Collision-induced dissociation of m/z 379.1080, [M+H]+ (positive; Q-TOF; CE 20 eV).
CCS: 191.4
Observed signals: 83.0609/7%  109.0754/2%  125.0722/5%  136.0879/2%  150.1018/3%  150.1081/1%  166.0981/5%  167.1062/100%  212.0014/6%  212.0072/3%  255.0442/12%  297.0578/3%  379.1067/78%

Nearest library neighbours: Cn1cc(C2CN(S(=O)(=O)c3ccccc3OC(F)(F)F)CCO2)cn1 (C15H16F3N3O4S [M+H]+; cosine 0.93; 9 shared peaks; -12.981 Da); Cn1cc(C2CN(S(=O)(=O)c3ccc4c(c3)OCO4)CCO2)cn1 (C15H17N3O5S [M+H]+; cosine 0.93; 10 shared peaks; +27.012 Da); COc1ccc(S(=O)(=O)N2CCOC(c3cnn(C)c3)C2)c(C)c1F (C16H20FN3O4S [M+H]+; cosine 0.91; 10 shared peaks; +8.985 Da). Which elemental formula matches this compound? C16H18N4O5S. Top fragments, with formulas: 255.0442 C10H11N2O4S+, 212.0014 C8H6NO4S+, 166.0981 C8H12N3O+, 125.0722 C6H9N2O+, 83.0609 C4H7N2+. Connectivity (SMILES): Cn1cc(C2CN(S(=O)(=O)c3ccc4c(c3)NC(=O)CO4)CCO2)cn1. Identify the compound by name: 6-{[2-(1-methyl-1H-pyrazol-4-yl)morpholin-4-yl]sulfonyl}-3,4-dihydro-2H-1,4-benzoxazin-3-one.
